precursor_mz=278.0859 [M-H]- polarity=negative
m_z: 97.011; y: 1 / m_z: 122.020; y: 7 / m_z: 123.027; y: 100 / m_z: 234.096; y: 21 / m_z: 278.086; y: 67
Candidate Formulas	C14H17NO3S (+0.9 ppm), C11H15F2NO5 (+4.8 ppm), C11H19Cl2N3O (+9.5 ppm); 25 CHNOPSFCl formulas within 10 ppm
Formula	C14H17NO3S
Neutral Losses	CO2 (carbon dioxide) to 234.096
Rdbe	7
Smiles	CC1(C(=O)O)CCN(C(=O)c2sccc2C2CC2)C1
Instrument	Bruker timsTOF Pro 2
Collision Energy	stepped 20/40/60 eV
Ccs	166.1
